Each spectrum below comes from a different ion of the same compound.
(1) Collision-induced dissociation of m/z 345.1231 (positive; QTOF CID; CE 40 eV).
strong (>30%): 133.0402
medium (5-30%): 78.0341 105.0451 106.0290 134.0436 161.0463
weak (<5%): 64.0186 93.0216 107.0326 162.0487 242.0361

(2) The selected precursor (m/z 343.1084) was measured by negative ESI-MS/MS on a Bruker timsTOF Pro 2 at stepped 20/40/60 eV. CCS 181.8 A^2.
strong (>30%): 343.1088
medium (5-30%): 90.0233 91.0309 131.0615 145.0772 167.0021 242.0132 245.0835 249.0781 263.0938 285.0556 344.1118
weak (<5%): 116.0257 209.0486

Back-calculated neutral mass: 344.1158 from 345.1231 as [M+H]+, 344.1157 from 343.1084 as [M-H]-.
Q: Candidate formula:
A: C16H17ClN6O
Q: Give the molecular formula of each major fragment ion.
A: from the [M+H]+ precursor, 161.0463 C7H5N4O+, 133.0402 C7H5N2O+, 105.0451 C6H5N2+
Q: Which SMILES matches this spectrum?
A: c1(NC(=O)c2cnc3c(c2)nnn3C)cccc(Cl)c1NC(C)C
